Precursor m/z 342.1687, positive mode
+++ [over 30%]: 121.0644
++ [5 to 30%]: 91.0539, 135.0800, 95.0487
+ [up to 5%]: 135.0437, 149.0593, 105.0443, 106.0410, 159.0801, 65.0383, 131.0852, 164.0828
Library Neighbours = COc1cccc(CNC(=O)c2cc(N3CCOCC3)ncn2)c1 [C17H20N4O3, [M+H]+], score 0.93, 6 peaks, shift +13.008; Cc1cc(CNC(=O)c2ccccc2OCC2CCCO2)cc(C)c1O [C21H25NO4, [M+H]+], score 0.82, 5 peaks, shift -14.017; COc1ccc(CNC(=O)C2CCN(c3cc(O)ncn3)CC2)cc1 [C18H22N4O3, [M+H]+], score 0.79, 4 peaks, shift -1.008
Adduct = [M+H]+
Formula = C20H23NO4
Fragments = 135.0800 C9H11O+; 121.0644 C8H9O+; 91.0539 C7H7+
Groups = amide, methoxy, benzene ring
Smiles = COc1cccc(CNC(=O)COc2cccc3c2OC(C)(C)C3)c1
Instrument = Orbitrap ID-X
Collision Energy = NCE 60%
